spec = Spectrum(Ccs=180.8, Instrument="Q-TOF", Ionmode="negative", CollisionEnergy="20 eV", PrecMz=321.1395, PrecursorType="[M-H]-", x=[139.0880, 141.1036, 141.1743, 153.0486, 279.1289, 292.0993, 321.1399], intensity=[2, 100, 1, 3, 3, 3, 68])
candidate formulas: C15H22N4O2S (+1.3 ppm), C12H20F2N4O4 (+4.7 ppm), C12H26N4O2S2 (-9.1 ppm), C19H24ClFO (-9.9 ppm); 39 CHNOPSFCl formulas within 10 ppm
formula: C15H22N4O2S
fragments: 141.1036 C7H13N2O-
groups: amide, urea, thioether, pyridine, piperidine
smiles: CCSc1ccc(NC(=O)N2CCCC(NC(C)=O)C2)cn1
name: 3-acetamido-N-[6-(ethylsulfanyl)pyridin-3-yl]piperidine-1-carboxamide
